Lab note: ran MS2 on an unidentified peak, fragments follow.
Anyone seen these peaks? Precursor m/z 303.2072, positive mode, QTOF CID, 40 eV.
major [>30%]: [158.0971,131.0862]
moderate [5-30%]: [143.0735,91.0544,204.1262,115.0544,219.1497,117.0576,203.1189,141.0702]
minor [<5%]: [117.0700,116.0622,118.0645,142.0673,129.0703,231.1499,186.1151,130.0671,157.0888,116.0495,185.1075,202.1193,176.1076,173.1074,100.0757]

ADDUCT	[M+H]+
NEUTRAL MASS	302.1994
PRECURSOR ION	C18H27N2O2+
FRAGMENTS	158.0971 C11H12N+; 143.0735 C10H9N+; 131.0862 C10H11+
DIAGNOSTIC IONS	91.0544 = benzyl/tropylium
FORMULA	C18H26N2O2
RDBE	7
GROUPS	alcohol, tertiary amine, nitrile, benzene ring
SMILES	CC(C)(C#N)c1ccccc1CN(CCO)C1CCOCC1
